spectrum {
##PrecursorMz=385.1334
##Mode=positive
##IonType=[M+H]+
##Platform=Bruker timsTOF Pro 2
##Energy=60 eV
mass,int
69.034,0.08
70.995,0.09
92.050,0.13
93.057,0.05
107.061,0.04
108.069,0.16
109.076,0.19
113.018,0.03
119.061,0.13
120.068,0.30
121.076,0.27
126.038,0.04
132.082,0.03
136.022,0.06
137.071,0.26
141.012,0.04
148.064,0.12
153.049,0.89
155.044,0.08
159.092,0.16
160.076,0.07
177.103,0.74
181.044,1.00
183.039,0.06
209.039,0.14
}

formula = C19H20N4O3S
groups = amide; lactam; benzene ring; thiazole
smiles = c1c(NC(=O)Cc2csc(N3CCCC3=O)n2)cccc1N1CCCC1=O
